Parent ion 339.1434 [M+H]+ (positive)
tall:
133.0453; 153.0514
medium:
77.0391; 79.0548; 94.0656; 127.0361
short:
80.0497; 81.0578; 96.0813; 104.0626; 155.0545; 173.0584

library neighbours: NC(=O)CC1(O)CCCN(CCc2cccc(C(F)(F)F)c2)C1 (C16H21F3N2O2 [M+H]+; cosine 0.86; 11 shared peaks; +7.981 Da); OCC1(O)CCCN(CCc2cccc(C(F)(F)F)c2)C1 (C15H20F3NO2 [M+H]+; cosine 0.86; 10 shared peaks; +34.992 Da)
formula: C16H17F3N4O
precursor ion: C16H18F3N4O+
fragments: 153.0514 C9H7F2+; 133.0453 C9H6F+; 77.0391 C6H5+
diagnostic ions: 77.0391 = phenyl
smiles: C(=O)(NC(C)c1ccc(C(F)(F)F)cc1)C1CCc2[nH]nnc2C1
name: N-[(1R)-1-[4-(trifluoromethyl)phenyl]ethyl]-4,5,6,7-tetrahydro-1H-1,2,3-benzotriazole-5-carboxamide
instrument: Bruker timsTOF Pro 2
collision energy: 60 eV
ccs: 176.3
